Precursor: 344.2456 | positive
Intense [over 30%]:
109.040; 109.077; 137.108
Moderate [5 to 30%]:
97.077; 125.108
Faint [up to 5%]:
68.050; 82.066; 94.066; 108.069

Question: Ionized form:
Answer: [M+H]+
Question: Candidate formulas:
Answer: C16H30FN5O2 (-0.1 ppm), C17H34N3O2P (-1.6 ppm), C19H29N5O (+3.2 ppm), C16H33N5OS (-6.6 ppm), C18H33NO5 (+7.1 ppm); 10 CHNOPSFCl formulas within 10 ppm
Question: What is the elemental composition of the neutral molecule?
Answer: C19H29N5O
Question: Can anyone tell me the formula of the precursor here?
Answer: C19H30N5O+
Question: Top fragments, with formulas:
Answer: 137.108 C8H13N2+, 125.108 C7H13N2+, 109.077 C6H9N2+, 109.040 C5H5N2O+, 108.069 C6H8N2+, 97.077 C5H9N2+
Question: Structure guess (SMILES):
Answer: CCn1nc(C)c(CNC(=O)c2cnn(C3CCCCC3)c2C)c1C
Question: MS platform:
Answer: Bruker timsTOF Pro 2
Question: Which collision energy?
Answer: 60 eV
